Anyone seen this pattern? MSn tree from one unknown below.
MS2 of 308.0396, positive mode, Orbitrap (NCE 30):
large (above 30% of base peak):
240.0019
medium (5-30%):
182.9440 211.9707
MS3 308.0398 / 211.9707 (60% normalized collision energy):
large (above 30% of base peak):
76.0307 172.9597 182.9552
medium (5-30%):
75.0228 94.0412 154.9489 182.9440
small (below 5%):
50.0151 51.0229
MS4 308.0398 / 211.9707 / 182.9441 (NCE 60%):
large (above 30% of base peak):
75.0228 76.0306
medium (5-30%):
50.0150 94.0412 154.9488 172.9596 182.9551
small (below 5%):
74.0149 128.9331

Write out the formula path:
C13H15BrN3O+, minus C5H8N2 gives C8H7BrNO+, minus CH3N gives C7H4BrO+
Adduct: [M+H]+
Formula: C13H14BrN3O
Smiles: c1ccc(Br)cc1C(=O)NCCCn1ccnc1
